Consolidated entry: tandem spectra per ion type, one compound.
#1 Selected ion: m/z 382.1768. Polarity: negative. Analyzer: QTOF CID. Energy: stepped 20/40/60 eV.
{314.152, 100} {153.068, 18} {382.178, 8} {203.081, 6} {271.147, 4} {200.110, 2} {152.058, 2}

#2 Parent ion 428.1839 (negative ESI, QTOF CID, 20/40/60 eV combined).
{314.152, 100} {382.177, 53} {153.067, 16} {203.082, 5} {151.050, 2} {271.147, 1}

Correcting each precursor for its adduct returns 383.1841 from 382.1768 as [M-H]-, 383.1857 from 428.1839 as [M+HCOO]-.
Formula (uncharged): C21H25N3O4
Assign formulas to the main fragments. from the [M+HCOO]- precursor, 382.177 C21H24N3O4-, 314.152 C17H20N3O3-, 203.082 C11H11N2O2-, 153.067 C7H9N2O2-
What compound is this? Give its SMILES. C(=O)(c1ccco1)N1CCCCC1C(=O)NCc1cccc(C(=O)NCC)c1
